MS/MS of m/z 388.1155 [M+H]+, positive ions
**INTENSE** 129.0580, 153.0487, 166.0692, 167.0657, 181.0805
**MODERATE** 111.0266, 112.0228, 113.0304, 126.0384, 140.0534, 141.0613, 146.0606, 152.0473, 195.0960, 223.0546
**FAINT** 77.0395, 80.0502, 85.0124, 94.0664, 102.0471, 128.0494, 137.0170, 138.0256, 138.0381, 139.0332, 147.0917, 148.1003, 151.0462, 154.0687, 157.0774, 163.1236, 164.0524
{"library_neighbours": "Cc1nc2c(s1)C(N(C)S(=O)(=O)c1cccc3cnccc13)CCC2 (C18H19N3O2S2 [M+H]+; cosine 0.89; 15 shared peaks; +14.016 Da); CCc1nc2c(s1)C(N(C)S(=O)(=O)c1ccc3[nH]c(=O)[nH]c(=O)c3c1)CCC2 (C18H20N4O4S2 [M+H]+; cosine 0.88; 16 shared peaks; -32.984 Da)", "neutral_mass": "387.1075", "formula": "C19H21N3O2S2", "fragments": "195.0960 C10H15N2S+, 181.0805 C9H13N2S+, 166.0692 C9H12NS+, 153.0487 C7H9N2S+, 140.0534 C7H10NS+, 129.0580 C9H7N+, 126.0384 C6H8NS+, 112.0228 C5H6NS+", "rdbe": "11", "smiles": "CCc1nc2c(s1)C(N(C)S(=O)(=O)c1cccc3cnccc13)CCC2", "instrument": "Bruker timsTOF Pro 2", "collision_energy": "60 eV", "ccs": "191.1"}
